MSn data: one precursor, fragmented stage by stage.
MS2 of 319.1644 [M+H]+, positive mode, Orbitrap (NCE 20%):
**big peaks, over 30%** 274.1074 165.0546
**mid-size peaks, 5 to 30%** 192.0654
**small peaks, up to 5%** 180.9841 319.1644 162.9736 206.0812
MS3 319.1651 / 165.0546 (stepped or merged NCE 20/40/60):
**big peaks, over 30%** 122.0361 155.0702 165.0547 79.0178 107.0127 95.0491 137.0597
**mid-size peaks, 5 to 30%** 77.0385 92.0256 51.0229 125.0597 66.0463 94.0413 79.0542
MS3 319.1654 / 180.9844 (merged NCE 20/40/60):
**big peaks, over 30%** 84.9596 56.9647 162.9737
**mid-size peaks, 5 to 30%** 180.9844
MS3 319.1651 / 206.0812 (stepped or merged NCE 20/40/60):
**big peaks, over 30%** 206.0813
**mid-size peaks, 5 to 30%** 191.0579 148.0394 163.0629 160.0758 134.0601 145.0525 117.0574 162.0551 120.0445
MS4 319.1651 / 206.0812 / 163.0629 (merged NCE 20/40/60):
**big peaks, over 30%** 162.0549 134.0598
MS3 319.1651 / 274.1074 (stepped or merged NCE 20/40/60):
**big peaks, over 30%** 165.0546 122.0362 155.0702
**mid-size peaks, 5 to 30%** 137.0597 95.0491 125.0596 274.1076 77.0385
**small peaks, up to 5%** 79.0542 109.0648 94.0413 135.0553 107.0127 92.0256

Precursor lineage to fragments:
C17H23N2O4+, minus C8H14N2O gives C9H9O3+
C17H23N2O4+, minus C6H11NO gives C11H12NO3+, minus C2H3O gives C9H9NO2+
C17H23N2O4+, minus C2H7N gives C15H16NO4+
Q: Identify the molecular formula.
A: C17H22N2O4
Q: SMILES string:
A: COc1cc(OC)cc(C(=O)NCC(c2ccco2)N(C)C)c1
